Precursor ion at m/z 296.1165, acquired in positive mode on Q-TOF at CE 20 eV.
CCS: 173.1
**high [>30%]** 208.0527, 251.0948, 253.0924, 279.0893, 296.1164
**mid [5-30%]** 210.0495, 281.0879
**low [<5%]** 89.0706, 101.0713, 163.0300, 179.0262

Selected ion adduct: [M+H]+
What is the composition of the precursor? C14H19ClN3O2+
Empirical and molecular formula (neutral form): C14H18ClN3O2
Predicted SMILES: CC(NC(=O)C1CNCC1c1ccc(Cl)cc1)C(N)=O
